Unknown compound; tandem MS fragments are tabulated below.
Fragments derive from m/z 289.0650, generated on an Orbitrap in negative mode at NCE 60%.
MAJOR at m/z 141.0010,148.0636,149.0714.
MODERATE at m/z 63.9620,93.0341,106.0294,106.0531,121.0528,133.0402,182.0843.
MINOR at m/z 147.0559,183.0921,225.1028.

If [M-H]- is correct, the neutral compound is 289.0650 + 1.0073 = 290.0723 Da.
Only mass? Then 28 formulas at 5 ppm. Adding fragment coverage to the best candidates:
C14H14N2O3S -0.8 ppm, 100%
C9H15ClN6OS +2.1 ppm, 53%
C8H15N6O2PS +2.7 ppm, 99%
C11H12F2N2O5 +2.9 ppm, 53%
C11H15FN2O4S -4.8 ppm, 92%
Equal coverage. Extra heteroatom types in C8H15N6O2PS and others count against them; C14H14N2O3S stands (-0.8 ppm, RDBE 9).
Assign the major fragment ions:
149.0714 C8H9N2O-, loss of C6H4O2S
148.0636 C8H8N2O-, loss of C6H5O2S
141.0010 C6H5O2S-, loss of C8H8N2O
133.0402 C7H5N2O-, loss of C7H8O2S
63.9620 O2S-, loss of C14H13N2O
Likely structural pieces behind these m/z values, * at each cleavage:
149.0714 *Nc1ccc(NC(C)=O)cc1
148.0636 *Nc1ccc(NC(C)=O)cc1
141.0010 *S(=O)(=O)c1ccccc1
133.0402 *Nc1ccc(NC(*)=O)cc1
Identified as N-{4-[(phenylsulfonyl)amino]phenyl}acetamide (C14H14N2O3S); SMILES: CC(=O)Nc1ccc(NS(=O)(=O)c2ccccc2)cc1
